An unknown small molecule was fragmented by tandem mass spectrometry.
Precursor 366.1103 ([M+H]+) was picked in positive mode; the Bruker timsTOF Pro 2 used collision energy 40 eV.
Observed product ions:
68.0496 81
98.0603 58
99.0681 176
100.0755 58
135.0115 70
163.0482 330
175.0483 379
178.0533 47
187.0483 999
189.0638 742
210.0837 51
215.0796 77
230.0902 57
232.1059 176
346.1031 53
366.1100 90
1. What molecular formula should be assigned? C14H18F3N3O3S
2. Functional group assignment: amide, aniline nitrogen, pyridine, piperazine, trifluoromethyl
3. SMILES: CC(C(=O)N1CCN(c2ccc(C(F)(F)F)cn2)CC1)S(C)(=O)=O
4. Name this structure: 2-methanesulfonyl-1-{4-[5-(trifluoromethyl)pyridin-2-yl]piperazin-1-yl}propan-1-one
